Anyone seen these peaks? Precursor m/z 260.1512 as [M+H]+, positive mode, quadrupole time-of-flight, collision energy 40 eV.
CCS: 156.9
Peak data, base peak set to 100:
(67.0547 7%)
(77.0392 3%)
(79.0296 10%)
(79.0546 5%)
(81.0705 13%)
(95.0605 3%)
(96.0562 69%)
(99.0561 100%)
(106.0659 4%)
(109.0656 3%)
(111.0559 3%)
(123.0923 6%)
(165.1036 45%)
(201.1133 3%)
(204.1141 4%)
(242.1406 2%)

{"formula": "C13H17N5O", "smiles": "C(c1nnc(C)o1)C1CCC(Nc2cnccn2)C1"}
